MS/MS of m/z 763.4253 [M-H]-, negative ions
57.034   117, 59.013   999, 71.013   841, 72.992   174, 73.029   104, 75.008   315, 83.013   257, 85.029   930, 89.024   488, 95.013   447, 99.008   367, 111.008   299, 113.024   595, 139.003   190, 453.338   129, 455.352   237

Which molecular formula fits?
C41H64O13
What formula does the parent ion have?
C41H63O13-
Annotated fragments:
113.024 C5H5O3-; 89.024 C3H5O3-; 85.029 C4H5O2-; 71.013 C3H3O2-; 59.013 C2H3O2-
Based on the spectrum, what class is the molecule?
Lipids and lipid-like molecules > Prenol lipids > Terpene glycosides
Biosynthetic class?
Terpenoids > Triterpenoids
Proposed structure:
CC1(C)CCC2(C(=O)O)CCC3(C)C(=CCC4C5(C)CCC(OC6OC(C(=O)O)C(O)C(OC7OCC(O)C(O)C7O)C6O)C(C)(C)C5CCC43C)C2C1
Identity:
Momordin Ic
Which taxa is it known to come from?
Momordica cochinchinensis, Anredera baselloides, Anredera cordifolia
Which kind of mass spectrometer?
Orbitrap ID-X
Which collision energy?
NCE 60
